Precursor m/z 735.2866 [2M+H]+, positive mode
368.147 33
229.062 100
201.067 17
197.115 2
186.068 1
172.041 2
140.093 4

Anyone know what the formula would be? C17H17N7O3
SMILES: O=C(NCC(=O)N1CCC(c2nn[nH]n2)C1)c1cnc2ccccc2c1O
Identify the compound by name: 4-hydroxy-N-{2-oxo-2-[3-(2H-1,2,3,4-tetrazol-5-yl)pyrrolidin-1-yl]ethyl}quinoline-3-carboxamide
MS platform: Bruker timsTOF Pro 2
Collision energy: 40 eV
CCS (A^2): 235.9
